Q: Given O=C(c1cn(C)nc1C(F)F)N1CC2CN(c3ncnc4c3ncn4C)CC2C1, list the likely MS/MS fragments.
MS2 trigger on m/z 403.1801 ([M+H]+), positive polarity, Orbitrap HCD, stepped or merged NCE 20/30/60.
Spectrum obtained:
strong (>30%): 141.0457 [C6H6FN2O+] 159.0364 [C6H5F2N2O+] 383.1739 [C18H20FN8O+] 403.1801 [C18H21F2N8O+]
medium (5-30%): 139.0501 184.0881 [C8H11FN3O+] 212.0932 [C11H10N5+] 363.1672 [C18H19N8O+]
